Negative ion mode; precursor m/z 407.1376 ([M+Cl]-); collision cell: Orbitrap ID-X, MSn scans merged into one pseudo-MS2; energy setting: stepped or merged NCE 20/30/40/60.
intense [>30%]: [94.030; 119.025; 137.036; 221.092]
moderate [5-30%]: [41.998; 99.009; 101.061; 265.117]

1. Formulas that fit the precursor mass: C17H28ClF3O3 (+0.8 ppm), C20H24N2O5 (-0.9 ppm), C23H29ClS (+0.9 ppm), C16H20F4N6 (-1.0 ppm), C17H25FN2O6 (-3.9 ppm); 36 CHNOPSFCl formulas within 5 ppm
2. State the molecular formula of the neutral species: C20H24N2O5
3. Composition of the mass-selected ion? C20H24ClN2O5-
4. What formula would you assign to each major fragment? 221.092 C11H13N2O3-, 94.030 C5H4NO-, 41.998 CNO-
5. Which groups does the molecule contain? carboxylic acid, amide, alcohol, benzene ring, pyridine
6. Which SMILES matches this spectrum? n1(CCNC(=O)CC(C)C)cc(C(=O)O)c(=O)cc1C(O)c1ccccc1
